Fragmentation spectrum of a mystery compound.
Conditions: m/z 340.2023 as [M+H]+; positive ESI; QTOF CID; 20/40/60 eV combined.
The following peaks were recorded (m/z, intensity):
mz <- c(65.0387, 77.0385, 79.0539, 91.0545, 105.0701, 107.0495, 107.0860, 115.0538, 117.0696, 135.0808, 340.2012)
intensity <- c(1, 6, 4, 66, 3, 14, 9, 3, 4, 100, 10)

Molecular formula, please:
C20H25N3O2
Structural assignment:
CCOc1ccccc1CNCC1CC(=O)N(C)C1c1ccncc1
